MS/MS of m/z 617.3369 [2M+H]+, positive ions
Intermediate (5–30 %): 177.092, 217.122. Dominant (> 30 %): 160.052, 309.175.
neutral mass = 308.1637
formula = C18H20N4O
smiles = C(C)c1ccc(NC(=O)c2cnn3ccc(C)nc23)cc1CC
instrument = Bruker timsTOF Pro 2
collision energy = 20/40/60 eV combined
ccs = 245.0
